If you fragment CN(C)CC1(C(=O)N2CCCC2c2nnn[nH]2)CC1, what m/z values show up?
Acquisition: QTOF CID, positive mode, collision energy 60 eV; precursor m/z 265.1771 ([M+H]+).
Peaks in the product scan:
intermediate: 80.0504 / 106.0654 / 122.0967 / 123.0668 / 162.0917 | dominant: 82.0659 / 124.1126 / 152.1082
